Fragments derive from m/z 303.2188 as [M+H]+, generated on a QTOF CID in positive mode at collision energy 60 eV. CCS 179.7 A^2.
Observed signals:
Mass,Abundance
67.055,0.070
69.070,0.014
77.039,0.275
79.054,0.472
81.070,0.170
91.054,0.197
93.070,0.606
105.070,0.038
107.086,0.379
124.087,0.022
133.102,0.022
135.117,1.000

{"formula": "C17H26N4O", "smiles": "O=C(CCCCc1c[nH]nn1)NC12CC3CC(CC(C3)C1)C2"}
